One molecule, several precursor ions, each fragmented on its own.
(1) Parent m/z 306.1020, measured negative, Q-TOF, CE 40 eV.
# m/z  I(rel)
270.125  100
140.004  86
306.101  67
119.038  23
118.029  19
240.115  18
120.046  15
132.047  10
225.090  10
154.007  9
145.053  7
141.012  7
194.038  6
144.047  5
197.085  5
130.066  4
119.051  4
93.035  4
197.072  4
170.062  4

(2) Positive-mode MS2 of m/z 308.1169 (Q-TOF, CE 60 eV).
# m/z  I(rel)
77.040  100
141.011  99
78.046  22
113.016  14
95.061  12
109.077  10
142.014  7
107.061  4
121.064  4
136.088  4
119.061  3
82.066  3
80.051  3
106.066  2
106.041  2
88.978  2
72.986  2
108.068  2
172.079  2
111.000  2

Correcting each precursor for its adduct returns 307.1093 from 306.1020 as [M-H]-, 307.1096 from 308.1169 as [M+H]+.
Based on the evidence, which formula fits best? C15H18ClN3O2
Interpreted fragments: from the [M+H]+ precursor, 141.011 C7H6ClO+; 113.016 C6H6Cl+; 109.077 C6H9N2+; 95.061 C5H7N2+; 77.040 C6H5+
Title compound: rac-3-chloro-5-({[(2R,3S)-2-(1-methyl-1H-pyrazol-4-yl)oxolan-3-yl]amino}methyl)phenol
Propose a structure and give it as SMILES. Cn1cc(C2OCCC2NCc2cc(O)cc(Cl)c2)cn1
